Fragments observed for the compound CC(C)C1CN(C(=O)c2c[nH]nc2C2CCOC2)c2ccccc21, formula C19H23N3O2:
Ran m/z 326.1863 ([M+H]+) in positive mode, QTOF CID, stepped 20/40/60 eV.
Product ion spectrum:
strong (>30%): 92.0498 119.0608 165.0664 326.1869
medium (5-30%): 81.0451 106.0654 109.0401 109.0765 118.0619 120.0695 135.0556 137.0714 147.0557 162.1282
weak (<5%): 65.0392 80.0498 94.0656
